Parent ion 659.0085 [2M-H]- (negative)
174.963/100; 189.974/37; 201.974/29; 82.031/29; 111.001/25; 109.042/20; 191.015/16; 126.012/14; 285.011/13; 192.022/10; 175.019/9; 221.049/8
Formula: C12H11ClN2O5S
Fragments: 189.974 C6H5ClNO2S-, 174.963 C6H4ClO2S-, 82.031 C4H4NO-
Rdbe: 8
Groups: carboxylic acid; sulfonamide; benzene ring; aryl chloride
Smiles: Cc1cc(CNS(=O)(=O)c2cc(Cl)cc(C(=O)O)c2)no1
Instrument: Bruker timsTOF Pro 2
Collision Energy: 60 eV
Ccs: 227.7
